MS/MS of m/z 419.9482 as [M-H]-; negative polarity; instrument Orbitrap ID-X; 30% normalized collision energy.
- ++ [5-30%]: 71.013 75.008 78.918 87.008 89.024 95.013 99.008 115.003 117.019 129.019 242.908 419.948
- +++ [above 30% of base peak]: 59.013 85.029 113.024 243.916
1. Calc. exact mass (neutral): 420.9564
2. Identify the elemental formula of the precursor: C14H12BrClNO7-
3. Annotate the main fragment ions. 243.916 C8H4BrClNO-; 113.024 C5H5O3-; 99.008 C4H3O3-; 85.029 C4H5O2-; 78.918 Br-; 75.008 C2H3O3-; 71.013 C3H3O2-; 59.013 C2H3O2-
4. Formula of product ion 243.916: C8H4BrClNO-
5. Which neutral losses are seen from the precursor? C6H8O6 (an anhydro-hexuronic acid) to 243.916
6. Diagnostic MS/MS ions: 113.024 = hexuronic-acid or hexose ring fragment, 78.918 = bromide, 59.013 = acetate or sugar cross-ring ion
7. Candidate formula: C14H13BrClNO7
8. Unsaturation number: 8
9. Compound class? Carbohydrates and carbohydrate conjugates
10. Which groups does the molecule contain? carboxylic acid, alcohol, glycoside, benzene ring, indole, aryl chloride, aryl bromide
11. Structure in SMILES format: O=C(O)C1OC(Oc2c[nH]c3ccc(Br)c(Cl)c23)C(O)C(O)C1O
